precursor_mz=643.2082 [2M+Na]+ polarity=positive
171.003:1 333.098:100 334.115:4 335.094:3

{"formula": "C15H19ClN2O3", "instrument": "Bruker timsTOF Pro 2", "collision_energy": "stepped 20/40/60 eV", "ccs": "246.4"}
